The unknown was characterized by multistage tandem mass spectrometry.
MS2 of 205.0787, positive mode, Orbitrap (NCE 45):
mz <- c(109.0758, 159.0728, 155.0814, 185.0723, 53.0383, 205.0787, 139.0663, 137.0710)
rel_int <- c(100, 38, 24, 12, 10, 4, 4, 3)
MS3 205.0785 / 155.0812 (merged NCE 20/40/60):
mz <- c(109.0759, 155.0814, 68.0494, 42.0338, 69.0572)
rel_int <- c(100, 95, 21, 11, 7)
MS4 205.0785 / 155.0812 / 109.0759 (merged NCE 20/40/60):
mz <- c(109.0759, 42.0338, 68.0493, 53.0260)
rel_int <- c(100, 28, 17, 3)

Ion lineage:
C8H11F2N2O2+, minus CF2 gives C7H11N2O2+, minus CH2O2 gives C6H9N2+
Give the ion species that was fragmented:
[M+H]+
Which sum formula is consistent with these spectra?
C8H10F2N2O2
Which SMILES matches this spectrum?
Cc1nn(C(F)F)c(C)c1CC(=O)O
Name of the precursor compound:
2-[1-(difluoromethyl)-3,5-dimethyl-1H-pyrazol-4-yl]acetic acid
